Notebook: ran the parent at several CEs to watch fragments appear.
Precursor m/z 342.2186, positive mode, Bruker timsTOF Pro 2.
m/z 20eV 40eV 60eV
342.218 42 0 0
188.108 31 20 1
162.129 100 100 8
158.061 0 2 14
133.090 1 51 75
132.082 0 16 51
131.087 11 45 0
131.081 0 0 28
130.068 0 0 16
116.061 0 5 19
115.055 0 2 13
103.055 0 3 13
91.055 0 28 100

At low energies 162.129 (C11H16N+) dominates the spectrum; 91.055 (C7H7+) does so at high energies.
Which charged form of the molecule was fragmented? [M+H]+. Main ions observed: 188.108 C12H14NO+; 162.129 C11H16N+; 158.061 C10H8NO+; 133.090 C9H11N+; 132.082 C9H10N+; 131.087 C10H11+; 130.068 C9H8N+; 116.061 C9H8+. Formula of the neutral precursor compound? C20H27N3O2. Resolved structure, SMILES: Cc1noc(C)c1C(C)CNC(=O)N(C)CC1(c2ccccc2)CC1.
